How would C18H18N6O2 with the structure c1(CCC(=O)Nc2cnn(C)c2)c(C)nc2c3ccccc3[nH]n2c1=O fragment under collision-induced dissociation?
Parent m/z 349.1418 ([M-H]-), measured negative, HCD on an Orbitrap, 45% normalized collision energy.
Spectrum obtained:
**tall [> 30 %]** 198.0657, 211.0735, 41.0027 [C2HO-], 349.1398 [C18H17N6O2-], 252.0761 [C14H10N3O2-]
**medium [5–30 %]** 210.0657, 184.0867 [C11H10N3-], 138.0662 [C6H8N3O-], 243.0631, 226.0968 [C13H12N3O-], 96.0559 [C4H6N3-], 170.0599
